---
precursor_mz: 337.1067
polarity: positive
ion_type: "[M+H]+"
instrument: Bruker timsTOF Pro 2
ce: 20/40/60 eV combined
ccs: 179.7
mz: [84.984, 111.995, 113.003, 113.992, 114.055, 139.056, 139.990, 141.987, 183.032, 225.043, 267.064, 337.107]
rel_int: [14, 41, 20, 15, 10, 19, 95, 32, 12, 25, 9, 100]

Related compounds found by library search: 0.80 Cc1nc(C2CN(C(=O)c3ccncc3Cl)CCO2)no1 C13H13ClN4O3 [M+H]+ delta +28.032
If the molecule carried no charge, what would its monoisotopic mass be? 336.0989
Candidate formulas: C11H18FN4O5P (-1.4 ppm), C15H17ClN4O3 (+1.5 ppm), C11H10F2N10O (-3.8 ppm), C8H22ClN4O6P (+8.6 ppm); 92 CHNOPSFCl formulas within 10 ppm
What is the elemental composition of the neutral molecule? C15H17ClN4O3
Main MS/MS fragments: 225.043 C10H10ClN2O2+, 183.032 C8H8ClN2O+, 139.990 C6H3ClNO+, 114.055 C5H8NO2+, 111.995 C5H3ClN+
Name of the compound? 4-(3-chloropyridine-4-carbonyl)-2-[5-(propan-2-yl)-1,3,4-oxadiazol-2-yl]morpholine
Inferred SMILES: CC(C)c1nnc(C2CN(C(=O)c3ccncc3Cl)CCO2)o1
